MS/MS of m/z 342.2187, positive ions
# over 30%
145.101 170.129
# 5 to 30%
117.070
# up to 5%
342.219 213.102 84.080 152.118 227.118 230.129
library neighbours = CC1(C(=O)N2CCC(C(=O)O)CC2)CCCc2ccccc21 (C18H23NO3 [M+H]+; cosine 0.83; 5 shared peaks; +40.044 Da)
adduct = [M+H]+
candidate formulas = C19H32ClNO2 (-2.1 ppm), C20H27N3O2 (+3.2 ppm), C14H29F2N3O4 (-3.5 ppm); 14 CHNOPSFCl formulas within 5 ppm
formula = C20H27N3O2
fragments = 170.129 C8H16N3O+, 145.101 C11H13+, 117.070 C9H9+, 84.080 C5H10N+
diagnostic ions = 84.080 = tetrahydropyridinium (piperidine type)
groups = amide; urea; benzene ring; piperidine
smiles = Cc1ccccc1C1(C(=O)N2CCCC(N3CCNC3=O)C2)CCC1
instrument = Orbitrap ID-X
collision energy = NCE 30
